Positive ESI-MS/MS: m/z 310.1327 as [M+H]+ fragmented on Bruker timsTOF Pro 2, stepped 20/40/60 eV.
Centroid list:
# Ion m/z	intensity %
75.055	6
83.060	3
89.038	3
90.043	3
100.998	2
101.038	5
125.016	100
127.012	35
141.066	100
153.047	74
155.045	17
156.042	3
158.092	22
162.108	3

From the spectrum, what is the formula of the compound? C15H20ClN3O2. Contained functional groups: amide; secondary amine; urea; benzene ring; aryl chloride. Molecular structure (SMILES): CC(C)(NCC(=O)NC(=O)NC1CC1)c1cccc(Cl)c1.
